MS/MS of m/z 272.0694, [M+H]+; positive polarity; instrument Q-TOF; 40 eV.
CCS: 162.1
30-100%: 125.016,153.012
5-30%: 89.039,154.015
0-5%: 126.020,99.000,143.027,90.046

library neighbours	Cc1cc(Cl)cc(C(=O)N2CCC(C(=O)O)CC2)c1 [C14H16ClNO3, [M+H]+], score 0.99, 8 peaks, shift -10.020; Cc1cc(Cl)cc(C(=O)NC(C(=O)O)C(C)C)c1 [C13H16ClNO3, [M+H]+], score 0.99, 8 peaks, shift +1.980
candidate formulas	C7H11F2N3O6 (+2.0 ppm), C8H7F2N7O2 (-3.0 ppm), C12H14ClNO4 (+3.6 ppm), C15H10FNO3 (-8.7 ppm); 35 CHNOPSFCl formulas within 10 ppm
formula	C12H14ClNO4
fragments	153.012 C8H6ClO+; 125.016 C7H6Cl+; 89.039 C7H5+
smiles	Cc1cc(Cl)cc(C(=O)NCC(C)(O)C(=O)O)c1
